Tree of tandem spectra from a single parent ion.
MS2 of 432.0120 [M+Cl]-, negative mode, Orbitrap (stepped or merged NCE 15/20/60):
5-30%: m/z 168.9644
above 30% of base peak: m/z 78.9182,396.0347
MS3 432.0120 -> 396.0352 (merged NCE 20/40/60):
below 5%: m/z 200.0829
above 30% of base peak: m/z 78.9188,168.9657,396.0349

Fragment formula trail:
C19H16BrClN3O2- -(ClH)-> C19H15BrN3O2-
Q: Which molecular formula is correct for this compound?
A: C19H16BrN3O2
Q: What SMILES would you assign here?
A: c1(CC(=O)Nc2ccc(-c3ccc(=O)n(C)n3)cc2)ccc(Br)cc1
